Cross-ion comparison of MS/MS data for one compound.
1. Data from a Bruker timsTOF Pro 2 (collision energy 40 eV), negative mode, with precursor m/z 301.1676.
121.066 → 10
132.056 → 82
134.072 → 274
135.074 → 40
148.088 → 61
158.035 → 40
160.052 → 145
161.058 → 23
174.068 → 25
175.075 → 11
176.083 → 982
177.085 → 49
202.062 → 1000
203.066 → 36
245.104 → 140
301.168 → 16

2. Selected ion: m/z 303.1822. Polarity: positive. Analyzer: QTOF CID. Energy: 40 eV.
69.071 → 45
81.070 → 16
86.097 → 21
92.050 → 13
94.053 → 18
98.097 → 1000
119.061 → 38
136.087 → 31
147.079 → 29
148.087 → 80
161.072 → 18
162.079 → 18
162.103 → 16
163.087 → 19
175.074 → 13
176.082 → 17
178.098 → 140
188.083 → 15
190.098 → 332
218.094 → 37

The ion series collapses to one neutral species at 302.1749 from 301.1676 as [M-H]-, 302.1749 from 303.1822 as [M+H]+.
formula	C16H22N4O2
fragments	from the [M-H]- precursor, 245.104 C12H13N4O2-; 202.062 C10H8N3O2-; 176.083 C9H10N3O-; 160.052 C8H6N3O-; 134.072 C7H8N3-
smiles	C(=O)(CN1CC(C)(C)C1)Nc1[nH]nc(-c2ccc(C)o2)c1C
